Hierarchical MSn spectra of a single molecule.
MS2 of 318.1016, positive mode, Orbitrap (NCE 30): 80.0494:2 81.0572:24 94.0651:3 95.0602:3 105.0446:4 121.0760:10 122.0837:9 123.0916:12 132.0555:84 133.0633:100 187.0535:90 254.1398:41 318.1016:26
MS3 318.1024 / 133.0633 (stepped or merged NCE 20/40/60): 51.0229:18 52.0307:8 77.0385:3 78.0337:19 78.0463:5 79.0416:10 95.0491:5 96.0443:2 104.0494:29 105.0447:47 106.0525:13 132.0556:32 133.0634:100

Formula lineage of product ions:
C14H16N5O2S+, minus C7H9N2O2S gives C7H7N3+
Q: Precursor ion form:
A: [M+H]+
Q: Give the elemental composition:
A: C14H15N5O2S
Q: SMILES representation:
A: Cn1nc(C2CC2)cc1S(=O)(=O)Nc1cccc2[nH]ncc12
Q: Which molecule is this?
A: 3-cyclopropyl-N-(1H-indazol-4-yl)-1-methyl-1H-pyrazole-5-sulfonamide
